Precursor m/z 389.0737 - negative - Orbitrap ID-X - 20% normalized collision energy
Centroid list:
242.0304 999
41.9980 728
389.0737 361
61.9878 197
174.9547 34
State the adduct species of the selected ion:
[M-H]-
Give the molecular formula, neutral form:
C17H18N4O3S2
Product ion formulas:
242.0304 C10H12NO2S2-
Groups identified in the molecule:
sulfonamide, pyridine, thiophene
Tentative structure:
O=S(=O)(NC1(c2nc(-c3cccnc3)no2)CCCCC1)c1cccs1
